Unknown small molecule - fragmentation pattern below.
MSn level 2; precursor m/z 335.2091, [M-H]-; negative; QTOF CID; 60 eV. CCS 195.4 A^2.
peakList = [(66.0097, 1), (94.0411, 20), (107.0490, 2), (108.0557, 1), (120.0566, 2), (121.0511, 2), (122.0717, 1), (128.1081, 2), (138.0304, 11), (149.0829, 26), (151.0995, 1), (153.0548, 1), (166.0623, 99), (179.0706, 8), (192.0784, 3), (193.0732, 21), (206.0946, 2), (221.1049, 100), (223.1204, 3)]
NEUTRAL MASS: 336.2161
PRECURSOR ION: C17H27N4O3-
FRAGMENTS: 221.1049 C10H13N4O2-; 193.0732 C8H9N4O2-; 166.0623 C7H8N3O2-; 149.0829 C7H9N4-; 94.0411 C4H4N3-
FORMULA: C17H28N4O3
RDBE: 6
GROUPS: ester, amide, piperidine
SMILES: O=C(C(C)C(C)(C)C)N1CCC(c2n[nH]c(C(=O)OCC)n2)CC1
